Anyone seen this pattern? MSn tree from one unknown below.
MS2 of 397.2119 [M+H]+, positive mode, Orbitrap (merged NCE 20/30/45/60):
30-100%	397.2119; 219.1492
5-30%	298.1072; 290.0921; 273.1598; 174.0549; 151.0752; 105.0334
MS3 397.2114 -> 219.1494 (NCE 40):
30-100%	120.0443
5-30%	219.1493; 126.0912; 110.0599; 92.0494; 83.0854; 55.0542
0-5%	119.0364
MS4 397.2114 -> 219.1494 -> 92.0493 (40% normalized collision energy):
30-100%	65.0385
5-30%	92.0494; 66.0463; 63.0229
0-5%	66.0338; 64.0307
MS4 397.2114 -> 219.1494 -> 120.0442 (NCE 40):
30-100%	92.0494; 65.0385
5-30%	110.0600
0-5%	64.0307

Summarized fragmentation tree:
C23H29N2O4+ -(C10H10O3)-> C13H19N2O+ -(C7H13NO)-> C6H6N+
C23H29N2O4+ -(C10H10O3)-> C13H19N2O+ -(C6H13N)-> C7H6NO+
1. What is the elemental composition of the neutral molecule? C23H28N2O4
2. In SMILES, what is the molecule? COc1ccccc1OC(C)C(=O)Nc1cccc(C(=O)N2CCC(C)CC2)c1
